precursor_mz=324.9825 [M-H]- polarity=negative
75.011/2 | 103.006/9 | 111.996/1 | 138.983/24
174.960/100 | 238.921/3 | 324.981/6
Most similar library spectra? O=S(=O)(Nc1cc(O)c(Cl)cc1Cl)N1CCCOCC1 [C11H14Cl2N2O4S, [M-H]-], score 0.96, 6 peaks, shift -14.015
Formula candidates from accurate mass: C7H15ClO8S2 (+0.3 ppm), C10H12Cl2N2O4S (+0.9 ppm), C13H8Cl2F4O (+2.9 ppm), C15H9Cl2FO3 (-4.6 ppm), C8H9Cl2FN6OS (-6.7 ppm); 105 CHNOPSFCl formulas within 10 ppm
Write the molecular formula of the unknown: C10H12Cl2N2O4S
SMILES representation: N1(S(=O)(=O)Nc2cc(O)c(Cl)cc2Cl)CCOCC1
Name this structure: N-(2,4-dichloro-5-hydroxyphenyl)morpholine-4-sulfonamide
Instrument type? Bruker timsTOF Pro 2
Energy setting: 40 eV
CCS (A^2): 174.8
